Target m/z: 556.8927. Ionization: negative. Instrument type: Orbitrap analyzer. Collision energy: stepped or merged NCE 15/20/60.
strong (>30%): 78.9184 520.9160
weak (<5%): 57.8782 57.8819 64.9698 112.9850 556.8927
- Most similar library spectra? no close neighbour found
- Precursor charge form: [M+Cl]-
- Deduce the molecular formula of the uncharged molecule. C20H16Br2N2O3S
- Precursor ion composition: C20H16Br2ClN2O3S-
- What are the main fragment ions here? 520.9160 C20H15Br2N2O3S-, 78.9184 Br-
- Neutral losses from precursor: ClH (hydrogen chloride) to 520.9160
- Class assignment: Anilides
- Enter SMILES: O=C(Nc1ccc(Br)cc1)c1ccc(Br)c(S(=O)(=O)NCc2ccccc2)c1
- Library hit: RS-1
